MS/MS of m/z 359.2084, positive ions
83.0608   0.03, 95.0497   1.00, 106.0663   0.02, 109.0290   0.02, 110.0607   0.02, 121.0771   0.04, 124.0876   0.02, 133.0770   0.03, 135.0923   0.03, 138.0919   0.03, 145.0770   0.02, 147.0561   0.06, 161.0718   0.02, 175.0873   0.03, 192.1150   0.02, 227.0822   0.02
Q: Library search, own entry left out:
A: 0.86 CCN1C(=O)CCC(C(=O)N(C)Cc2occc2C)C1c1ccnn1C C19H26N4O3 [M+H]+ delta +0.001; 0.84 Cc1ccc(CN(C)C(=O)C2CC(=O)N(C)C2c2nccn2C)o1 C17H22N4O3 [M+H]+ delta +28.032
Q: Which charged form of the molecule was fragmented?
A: [M+H]+
Q: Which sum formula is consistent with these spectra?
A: C19H26N4O3
Q: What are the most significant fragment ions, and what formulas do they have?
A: 147.0561 C8H7N2O+, 135.0923 C8H11N2+, 121.0771 C7H9N2+, 95.0497 C6H7O+
Q: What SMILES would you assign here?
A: c1coc(CN(CC)C(=O)C2CCC(=O)N(C)C2c2ccnn2C)c1C
Q: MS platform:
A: Bruker timsTOF Pro 2
Q: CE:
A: 60 eV
Q: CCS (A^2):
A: 184.0
